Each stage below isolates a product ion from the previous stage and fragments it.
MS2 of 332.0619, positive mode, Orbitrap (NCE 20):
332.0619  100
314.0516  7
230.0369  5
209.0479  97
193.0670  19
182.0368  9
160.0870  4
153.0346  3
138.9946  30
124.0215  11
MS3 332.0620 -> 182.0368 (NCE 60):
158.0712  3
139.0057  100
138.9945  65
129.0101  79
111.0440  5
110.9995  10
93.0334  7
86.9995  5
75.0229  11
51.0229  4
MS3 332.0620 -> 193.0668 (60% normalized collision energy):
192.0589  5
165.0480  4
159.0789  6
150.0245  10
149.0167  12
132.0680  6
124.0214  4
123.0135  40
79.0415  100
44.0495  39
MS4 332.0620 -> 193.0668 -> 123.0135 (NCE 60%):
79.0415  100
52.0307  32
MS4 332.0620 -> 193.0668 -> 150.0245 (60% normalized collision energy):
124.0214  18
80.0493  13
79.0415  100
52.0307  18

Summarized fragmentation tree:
C16H15ClN3OS+ -(C7H6N2S)-> C9H9ClNO+
C16H15ClN3OS+ -(C7H4ClO)-> C9H11N3S+ -(C3H6N2)-> C6H5NS+
C16H15ClN3OS+ -(C7H4ClO)-> C9H11N3S+ -(C2H5N)-> C7H6N2S+
Q: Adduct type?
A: [M+H]+
Q: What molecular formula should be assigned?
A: C16H14ClN3OS
Q: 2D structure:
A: O=C(c1cccc(Cl)c1)N1CCN=C1SCc1cccnc1
